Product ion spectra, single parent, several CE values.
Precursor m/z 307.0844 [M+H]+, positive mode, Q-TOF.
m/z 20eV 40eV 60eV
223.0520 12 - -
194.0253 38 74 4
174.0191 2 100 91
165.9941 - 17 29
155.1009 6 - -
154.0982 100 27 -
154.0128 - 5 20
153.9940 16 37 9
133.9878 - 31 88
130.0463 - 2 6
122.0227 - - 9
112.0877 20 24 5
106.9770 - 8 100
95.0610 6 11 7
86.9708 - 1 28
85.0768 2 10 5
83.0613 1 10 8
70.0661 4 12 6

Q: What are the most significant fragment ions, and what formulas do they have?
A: 223.0520 C8H10F3N2S+; 194.0253 C7H7F3NS+; 165.9941 C5H3F3NS+; 154.0982 C7H12N3O+; 153.9940 C4H3F3NS+; 112.0877 C5H10N3+; 70.0661 C4H8N+
Q: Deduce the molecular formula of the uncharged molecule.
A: C11H13F3N4OS
Q: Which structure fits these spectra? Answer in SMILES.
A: CCC(NCc1noc(C)n1)c1nc(C(F)(F)F)cs1
Q: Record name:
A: [(5-methyl-1,2,4-oxadiazol-3-yl)methyl]({1-[4-(trifluoromethyl)-1,3-thiazol-2-yl]propyl})amine
